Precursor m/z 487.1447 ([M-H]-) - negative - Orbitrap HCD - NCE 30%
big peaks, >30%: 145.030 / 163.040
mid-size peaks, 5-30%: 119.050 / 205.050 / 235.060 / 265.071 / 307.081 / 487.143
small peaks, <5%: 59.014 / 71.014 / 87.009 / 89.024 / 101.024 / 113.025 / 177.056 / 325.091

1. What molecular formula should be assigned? C21H28O13
2. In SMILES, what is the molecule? O=C(C=Cc1ccc(O)cc1)OCC1OC(OC2(CO)OC(CO)C(O)C2O)C(O)C(O)C1O
3. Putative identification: alpha-D-Glucopyranoside, beta-L-fructofuranosyl 6-O-[(2E)-3-(4-hydroxyphenyl)-1-oxo-2-propen-1-yl]-
